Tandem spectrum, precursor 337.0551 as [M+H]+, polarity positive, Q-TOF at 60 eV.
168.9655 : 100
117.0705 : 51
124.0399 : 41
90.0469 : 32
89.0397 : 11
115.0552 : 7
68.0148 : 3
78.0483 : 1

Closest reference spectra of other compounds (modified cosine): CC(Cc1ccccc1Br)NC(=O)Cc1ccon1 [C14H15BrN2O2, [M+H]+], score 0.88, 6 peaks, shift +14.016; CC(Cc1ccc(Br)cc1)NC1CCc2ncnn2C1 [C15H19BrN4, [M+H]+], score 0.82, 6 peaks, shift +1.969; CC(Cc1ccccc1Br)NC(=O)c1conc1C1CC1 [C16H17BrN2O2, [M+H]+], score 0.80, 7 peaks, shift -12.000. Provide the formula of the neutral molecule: C15H17BrN2O2. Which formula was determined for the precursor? C15H18BrN2O2+. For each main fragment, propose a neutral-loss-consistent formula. 168.9655 C7H6Br+, 124.0399 C6H6NO2+, 117.0705 C9H9+, 115.0552 C9H7+. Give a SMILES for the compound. CCc1ocnc1C(=O)NCC(C)c1ccc(Br)cc1.
